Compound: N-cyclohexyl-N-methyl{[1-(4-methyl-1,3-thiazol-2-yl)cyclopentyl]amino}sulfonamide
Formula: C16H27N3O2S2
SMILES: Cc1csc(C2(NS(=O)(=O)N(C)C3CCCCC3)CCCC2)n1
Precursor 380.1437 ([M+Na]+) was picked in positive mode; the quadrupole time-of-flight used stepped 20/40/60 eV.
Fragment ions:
TALL (above 30% of base peak): 267.0232 [C9H12N2NaO2S2+] | MEDIUM (5-30%): 166.0691 [C9H12NS+] 188.0512 [C9H11NNaS+] 269.0231 380.1424 [C16H27N3NaO2S2+]
Ion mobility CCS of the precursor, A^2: 188.1
